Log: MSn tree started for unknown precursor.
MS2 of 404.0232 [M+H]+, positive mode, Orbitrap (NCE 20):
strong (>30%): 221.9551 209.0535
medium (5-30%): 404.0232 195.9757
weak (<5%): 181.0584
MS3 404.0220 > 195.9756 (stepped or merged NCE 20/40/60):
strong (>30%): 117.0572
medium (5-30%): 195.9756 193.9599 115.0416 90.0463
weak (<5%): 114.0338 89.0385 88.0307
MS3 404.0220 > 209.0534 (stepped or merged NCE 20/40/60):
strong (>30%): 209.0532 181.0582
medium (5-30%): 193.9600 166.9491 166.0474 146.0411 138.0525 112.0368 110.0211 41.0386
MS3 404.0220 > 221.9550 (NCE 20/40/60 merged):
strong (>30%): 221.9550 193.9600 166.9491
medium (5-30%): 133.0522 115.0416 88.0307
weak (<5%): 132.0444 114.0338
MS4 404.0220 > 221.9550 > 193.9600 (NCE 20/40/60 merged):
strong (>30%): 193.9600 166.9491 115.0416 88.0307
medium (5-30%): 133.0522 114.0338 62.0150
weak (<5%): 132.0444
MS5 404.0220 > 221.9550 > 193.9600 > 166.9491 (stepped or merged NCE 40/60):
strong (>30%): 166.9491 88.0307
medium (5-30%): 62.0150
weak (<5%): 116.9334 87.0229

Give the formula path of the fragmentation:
C15H14BrF3N3O2+ -(C7H7F3N2O2)-> C8H7BrN+
C15H14BrF3N3O2+ -(C8H6BrN)-> C7H8F3N2O2+
C15H14BrF3N3O2+ -(C6H9F3N2O)-> C9H5BrNO+ -(CO)-> C8H5BrN+ -(CHN)-> C7H4Br+
FORMULA	C15H13BrF3N3O2
SMILES	O=C(NC1CCN(CC(F)(F)F)C1=O)c1[nH]c2ccccc2c1Br
NAME	3-bromo-N-[2-oxo-1-(2,2,2-trifluoroethyl)pyrrolidin-3-yl]-1H-indole-2-carboxamide
